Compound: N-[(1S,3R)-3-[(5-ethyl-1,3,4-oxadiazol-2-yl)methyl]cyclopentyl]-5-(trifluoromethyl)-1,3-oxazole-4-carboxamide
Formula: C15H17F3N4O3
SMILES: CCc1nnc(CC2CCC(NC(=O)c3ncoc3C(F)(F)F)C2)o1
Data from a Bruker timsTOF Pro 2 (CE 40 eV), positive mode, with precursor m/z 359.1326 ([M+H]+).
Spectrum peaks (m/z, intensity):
{"Mz": [67.0546, 81.0705, 113.0718, 125.0723, 137.1082, 161.0165, 163.9964, 179.1187, 181.0223, 182.0064], "intensity": [25, 27, 791, 22, 27, 55, 347, 1000, 71, 21]}
